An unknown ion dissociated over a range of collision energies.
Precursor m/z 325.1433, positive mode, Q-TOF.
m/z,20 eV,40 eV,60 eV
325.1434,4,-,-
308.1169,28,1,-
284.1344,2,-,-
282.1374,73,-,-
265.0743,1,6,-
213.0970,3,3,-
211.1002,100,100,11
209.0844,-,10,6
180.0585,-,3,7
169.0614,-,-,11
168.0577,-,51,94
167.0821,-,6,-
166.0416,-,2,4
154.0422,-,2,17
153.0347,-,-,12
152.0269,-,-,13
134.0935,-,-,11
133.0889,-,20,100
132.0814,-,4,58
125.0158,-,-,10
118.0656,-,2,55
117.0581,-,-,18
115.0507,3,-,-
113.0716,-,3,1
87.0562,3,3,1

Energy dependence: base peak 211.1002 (C11H16ClN2+) at low CE -> 133.0889 (C9H11N+) at high CE.
{"adduct": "[M+H]+", "fragments": "308.1169 C15H19ClN3O2+, 282.1374 C14H21ClN3O+, 211.1002 C11H16ClN2+, 209.0844 C11H14ClN2+, 168.0577 C9H11ClN+, 154.0422 C8H9ClN+, 152.0269 C8H7ClN+, 133.0889 C9H11N+", "formula": "C15H21ClN4O2", "name": "[(2S)-1-[4-(3-chloro-2-methylphenyl)piperazin-1-yl]-1-oxopropan-2-yl]urea", "smiles": "C1CN(C(=O)C(C)NC(N)=O)CCN1c1cccc(Cl)c1C"}
